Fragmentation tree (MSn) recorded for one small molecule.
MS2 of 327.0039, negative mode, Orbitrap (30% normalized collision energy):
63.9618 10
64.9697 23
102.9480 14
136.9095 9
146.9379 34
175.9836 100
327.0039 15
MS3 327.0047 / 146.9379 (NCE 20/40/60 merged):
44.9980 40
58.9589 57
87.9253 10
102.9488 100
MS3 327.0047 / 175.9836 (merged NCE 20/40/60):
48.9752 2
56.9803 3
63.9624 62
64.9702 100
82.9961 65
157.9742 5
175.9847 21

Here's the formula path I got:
C11H11N4O2S3-, minus C6H5N3S gives C5H6NO2S2-
Adduct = [M-H]-
Formula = C11H12N4O2S3
Smiles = Cc1nn2c(S(=O)(=O)NCc3cccs3)c(C)nc2s1
Name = 2,6-DIMETHYL-N-[(THIOPHEN-2-YL)METHYL]IMIDAZO[2,1-B][1,3,4]THIADIAZOLE-5-SULFONAMIDE
